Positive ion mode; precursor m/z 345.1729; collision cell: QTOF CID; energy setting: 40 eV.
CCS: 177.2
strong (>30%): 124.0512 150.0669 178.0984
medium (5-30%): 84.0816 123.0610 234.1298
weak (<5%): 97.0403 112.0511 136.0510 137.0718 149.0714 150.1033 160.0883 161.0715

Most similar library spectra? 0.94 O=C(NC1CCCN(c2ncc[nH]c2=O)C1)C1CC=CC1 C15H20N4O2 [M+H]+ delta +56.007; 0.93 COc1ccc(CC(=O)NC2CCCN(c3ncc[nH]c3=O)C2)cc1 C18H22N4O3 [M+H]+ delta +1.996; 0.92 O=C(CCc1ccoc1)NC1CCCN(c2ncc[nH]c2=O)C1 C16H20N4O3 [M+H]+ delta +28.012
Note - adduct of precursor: [M+H]+
What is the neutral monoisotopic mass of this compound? 344.1649
Formulas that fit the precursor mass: C18H21FN4O2 (+2.2 ppm), C13H30ClN2O4P (+7.1 ppm), C13H28O10 (-7.6 ppm); 54 CHNOPSFCl formulas within 10 ppm
Deduce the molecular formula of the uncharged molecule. C18H21FN4O2
What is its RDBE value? 10
Give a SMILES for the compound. Cc1ccc(F)c(CC(=O)NC2CCCN(c3ncc[nH]c3=O)C2)c1
